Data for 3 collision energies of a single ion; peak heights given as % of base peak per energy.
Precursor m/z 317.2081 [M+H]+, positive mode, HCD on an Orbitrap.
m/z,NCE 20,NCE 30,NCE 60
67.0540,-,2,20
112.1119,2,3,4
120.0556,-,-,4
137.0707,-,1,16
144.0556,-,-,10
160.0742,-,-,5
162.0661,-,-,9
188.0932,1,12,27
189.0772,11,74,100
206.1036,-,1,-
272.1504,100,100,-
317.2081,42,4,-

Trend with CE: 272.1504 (C14H18N5O+) dominant early, 189.0772 (C9H9N4O+) dominant late.
Fragments	272.1504 C14H18N5O+; 189.0772 C9H9N4O+; 188.0932 C9H10N5+; 144.0556 C8H6N3+; 137.0707 C7H9N2O+; 67.0540 C5H7+
Formula	C16H24N6O
Smiles	Cc1nn(C)c(-n2cccn2)c1C(=O)NC1CCCC1N(C)C
